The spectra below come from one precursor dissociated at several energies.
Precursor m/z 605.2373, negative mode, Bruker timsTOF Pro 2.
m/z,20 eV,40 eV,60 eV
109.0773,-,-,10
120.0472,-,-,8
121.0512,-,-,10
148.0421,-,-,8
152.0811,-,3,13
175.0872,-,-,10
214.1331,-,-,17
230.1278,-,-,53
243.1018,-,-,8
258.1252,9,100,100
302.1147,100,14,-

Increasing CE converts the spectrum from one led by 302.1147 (C15H16N3O4-) to one led by 258.1252 (C14H16N3O2-).
Question: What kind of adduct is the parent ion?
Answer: [2M-H]-
Question: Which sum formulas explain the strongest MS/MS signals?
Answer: 302.1147 C15H16N3O4-, 258.1252 C14H16N3O2-
Question: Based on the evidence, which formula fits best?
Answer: C15H17N3O4
Question: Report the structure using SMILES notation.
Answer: CCc1nn(C)cc1C(=O)N1CCc2occc2C1C(=O)O
